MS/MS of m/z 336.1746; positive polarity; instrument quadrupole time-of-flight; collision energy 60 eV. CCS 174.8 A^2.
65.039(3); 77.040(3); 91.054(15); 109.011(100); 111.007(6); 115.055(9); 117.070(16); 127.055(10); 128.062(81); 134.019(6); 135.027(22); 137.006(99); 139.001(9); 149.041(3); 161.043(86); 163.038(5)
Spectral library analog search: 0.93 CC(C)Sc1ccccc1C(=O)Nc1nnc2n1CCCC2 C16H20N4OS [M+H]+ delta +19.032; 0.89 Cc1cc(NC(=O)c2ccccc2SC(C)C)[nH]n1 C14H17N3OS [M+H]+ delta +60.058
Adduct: [M+H]+
Neutral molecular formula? C17H25N3O2S
Molecular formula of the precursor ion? C17H26N3O2S+
Structurally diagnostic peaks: 77.040 = phenyl
How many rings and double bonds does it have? 7
Predicted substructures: amide, tertiary amine, thioether, benzene ring
Identify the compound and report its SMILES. N1(C(=O)c2ccccc2SC(C)C)CCCN(CC(N)=O)CC1
